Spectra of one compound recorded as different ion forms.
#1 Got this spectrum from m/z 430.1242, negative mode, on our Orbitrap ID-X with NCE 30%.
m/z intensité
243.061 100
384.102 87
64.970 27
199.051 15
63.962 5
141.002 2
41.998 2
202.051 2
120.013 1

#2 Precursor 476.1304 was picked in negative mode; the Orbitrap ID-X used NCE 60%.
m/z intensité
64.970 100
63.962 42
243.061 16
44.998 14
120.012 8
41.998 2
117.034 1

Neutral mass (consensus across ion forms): 431.1315 from 430.1242 as [M-H]-; 431.1322 from 476.1304 as [M+HCOO]-
1. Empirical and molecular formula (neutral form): C21H22FN3O4S
2. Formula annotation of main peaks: from the [M-H]- precursor, 384.102 C19H18N3O4S-; 243.061 C10H12FN2O2S-; 64.970 HO2S-; 63.962 O2S-
3. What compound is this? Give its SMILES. O=C(NCCS(=O)(=O)N1CCN(c2ccccc2F)CC1)c1cc2ccccc2o1
